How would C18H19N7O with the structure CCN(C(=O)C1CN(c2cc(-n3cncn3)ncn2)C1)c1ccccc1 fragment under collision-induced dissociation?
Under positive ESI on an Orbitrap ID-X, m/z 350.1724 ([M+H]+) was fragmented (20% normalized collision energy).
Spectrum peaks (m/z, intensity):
134.0965 3 C9H12N+
163.0727 6 C6H7N6+
175.0730 3 C7H7N6+
176.1072 13 C11H14NO+
188.1071 24 C12H14NO+
350.1722 100 C18H20N7O+
